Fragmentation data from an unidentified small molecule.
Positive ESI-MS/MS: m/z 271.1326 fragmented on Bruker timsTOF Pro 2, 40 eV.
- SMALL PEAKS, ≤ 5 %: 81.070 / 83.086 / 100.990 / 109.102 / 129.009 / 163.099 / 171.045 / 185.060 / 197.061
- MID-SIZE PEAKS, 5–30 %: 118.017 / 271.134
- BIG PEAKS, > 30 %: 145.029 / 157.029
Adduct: [M+H]+
Neutral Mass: 270.1247
Formula: C12H19ClN4O
Rdbe: 5
Groups: pyrimidine; aryl chloride
Smiles: CC(C)C1OCCC1CNc1ncnc(N)c1Cl
Name: 5-chloro-N4-{[2-(propan-2-yl)oxolan-3-yl]methyl}pyrimidine-4,6-diamine
